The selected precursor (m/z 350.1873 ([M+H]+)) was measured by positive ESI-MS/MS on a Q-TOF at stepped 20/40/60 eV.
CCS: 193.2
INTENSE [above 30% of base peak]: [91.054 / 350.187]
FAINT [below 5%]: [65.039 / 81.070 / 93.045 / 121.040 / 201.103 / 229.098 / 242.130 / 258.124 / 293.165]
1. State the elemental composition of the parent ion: C21H24N3O2+
2. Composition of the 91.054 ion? C7H7+
3. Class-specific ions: 91.054 = benzyl/tropylium
4. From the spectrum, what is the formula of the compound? C21H23N3O2
5. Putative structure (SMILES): CN(Cc1ccccc1)C(=O)c1ccc(NC(=O)C2(C)C=CCC2)nc1
